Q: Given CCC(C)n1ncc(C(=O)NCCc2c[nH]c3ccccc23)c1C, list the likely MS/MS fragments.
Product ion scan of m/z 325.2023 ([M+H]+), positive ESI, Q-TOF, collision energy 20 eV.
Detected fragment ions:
strong (>30%): 165.103 [C9H13N2O+]
medium (5-30%): 109.040 [C5H5N2O+] 144.081 [C10H10N+] 325.203 [C19H25N4O+]
weak (<5%): 161.108 [C10H13N2+] 269.141 [C15H17N4O+]
CCS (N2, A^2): 179.0
